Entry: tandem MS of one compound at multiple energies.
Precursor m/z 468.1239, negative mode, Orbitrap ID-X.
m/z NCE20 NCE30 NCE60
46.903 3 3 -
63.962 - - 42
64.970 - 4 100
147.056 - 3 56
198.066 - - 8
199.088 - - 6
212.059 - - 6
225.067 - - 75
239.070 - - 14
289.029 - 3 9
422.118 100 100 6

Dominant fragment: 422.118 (C22H20N3O4S-) at low energy, 64.970 (HO2S-) at high energy.
Adduct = [M+HCOO]-
Formula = C22H21N3O4S
Smiles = Cc1ccc(CNS(=O)(=O)c2ccc3c(c2)C(=O)N(C)c2ncccc2O3)cc1C
